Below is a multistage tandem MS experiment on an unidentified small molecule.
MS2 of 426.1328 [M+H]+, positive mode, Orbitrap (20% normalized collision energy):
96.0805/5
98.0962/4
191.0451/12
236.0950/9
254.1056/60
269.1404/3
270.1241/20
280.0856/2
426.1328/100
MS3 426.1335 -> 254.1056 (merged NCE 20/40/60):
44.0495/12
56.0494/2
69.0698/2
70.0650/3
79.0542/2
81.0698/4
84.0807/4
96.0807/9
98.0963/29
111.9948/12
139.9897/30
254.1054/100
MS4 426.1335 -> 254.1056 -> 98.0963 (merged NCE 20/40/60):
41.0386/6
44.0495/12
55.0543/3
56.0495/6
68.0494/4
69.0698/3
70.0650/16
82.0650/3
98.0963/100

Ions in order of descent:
C21H21ClN5O3+ -(C9H4N2O2)-> C12H17ClN3O+ -(C6H5ClN2O)-> C6H12N+
- Formula: C21H20ClN5O3
- Candidate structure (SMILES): O=C(NCC1CCCN(C(=O)c2n[nH]c3ccccc3c2=O)C1)c1ccncc1Cl
